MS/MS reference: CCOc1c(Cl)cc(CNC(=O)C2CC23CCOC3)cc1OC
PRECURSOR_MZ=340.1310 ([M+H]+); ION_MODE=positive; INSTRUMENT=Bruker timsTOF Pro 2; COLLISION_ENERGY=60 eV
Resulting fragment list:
mz,intensity
171.021,100
128.003,82
155.997,75
121.029,20
77.039,10
92.026,7
120.021,5
100.008,4
141.011,3
125.016,3
79.055,2
108.057,2
169.005,2
Collision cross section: 187.0
